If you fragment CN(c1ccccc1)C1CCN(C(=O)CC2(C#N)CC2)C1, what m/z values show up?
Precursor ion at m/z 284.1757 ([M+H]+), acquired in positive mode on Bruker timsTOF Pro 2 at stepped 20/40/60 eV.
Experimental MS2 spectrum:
m/z = 70.0661; 93.0580; 106.0658; 108.0813; 132.0817; 177.1032; 256.1453; 284.1770
rel. int. = 82; 107; 47; 166; 117; 159; 80; 999
